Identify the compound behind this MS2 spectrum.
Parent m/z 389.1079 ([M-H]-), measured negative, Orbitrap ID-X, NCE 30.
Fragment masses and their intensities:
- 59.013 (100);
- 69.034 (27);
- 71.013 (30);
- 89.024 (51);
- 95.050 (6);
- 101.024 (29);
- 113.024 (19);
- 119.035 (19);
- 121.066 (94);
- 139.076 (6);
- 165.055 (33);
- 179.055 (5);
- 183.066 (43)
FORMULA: C16H22O11
SMILES: CC1OC(=O)CC2C(C(=O)O)=COC(OC3OC(CO)C(O)C(O)C3O)C12
